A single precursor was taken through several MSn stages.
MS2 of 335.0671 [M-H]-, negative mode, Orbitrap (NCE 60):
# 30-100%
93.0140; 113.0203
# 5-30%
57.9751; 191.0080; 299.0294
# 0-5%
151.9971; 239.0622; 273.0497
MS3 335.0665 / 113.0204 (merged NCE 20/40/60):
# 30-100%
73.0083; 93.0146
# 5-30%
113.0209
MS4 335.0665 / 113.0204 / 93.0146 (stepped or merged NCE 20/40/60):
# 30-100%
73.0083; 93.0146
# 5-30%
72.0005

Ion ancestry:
C16H13F2N2O2S-, minus C10H10N2O2S gives C6H3F2-, minus FH gives C6H2F-
FORMULA: C16H14F2N2O2S
SMILES: c1(NC(=O)c2c(F)cccc2F)nc2c(s1)C(=O)CC(C)(C)C2
